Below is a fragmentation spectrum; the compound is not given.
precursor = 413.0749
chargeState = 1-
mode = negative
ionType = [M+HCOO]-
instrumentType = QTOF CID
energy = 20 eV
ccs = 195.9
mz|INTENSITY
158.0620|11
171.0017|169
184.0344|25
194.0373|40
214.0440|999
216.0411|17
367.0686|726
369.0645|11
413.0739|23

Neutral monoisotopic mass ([M+HCOO]-): 413.0749 - 44.9982 = 368.0767 Da
Formula: C17H18ClFN2O2S, +1.5 ppm, RDBE 9 (one of 157 candidates at 10 ppm).
Working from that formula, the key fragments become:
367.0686 C17H17ClFN2O2S-, loss of formic acid from the adduct (CH2O2)
214.0440 C10H10ClFNO-, loss of C8H9NO3S
194.0373 C10H9ClNO-, loss of C8H10FNO3S
171.0017 C8H5ClFO-, loss of C10H14N2O3S
For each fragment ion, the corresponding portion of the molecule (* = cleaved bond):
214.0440 *N1CCOC(c2ccc(F)c(Cl)c2)C1
194.0373 *c1ccc(C2CN(*)CCO2)cc1Cl
The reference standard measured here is 2-(3-chloro-4-fluorophenyl)-N-[2-(thiophen-2-yl)ethyl]morpholine-4-carboxamide, C17H18ClFN2O2S, O=C(NCCc1cccs1)N1CCOC(c2ccc(F)c(Cl)c2)C1.
